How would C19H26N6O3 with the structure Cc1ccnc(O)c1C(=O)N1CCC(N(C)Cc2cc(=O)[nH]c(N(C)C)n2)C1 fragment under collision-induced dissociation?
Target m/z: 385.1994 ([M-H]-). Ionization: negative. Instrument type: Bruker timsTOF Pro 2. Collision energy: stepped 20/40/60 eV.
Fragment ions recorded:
385.200 [100]
250.168 [92]
151.075 [48]
136.051 [6]
181.109 [5]
152.083 [4]
Ion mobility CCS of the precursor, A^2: 191.8
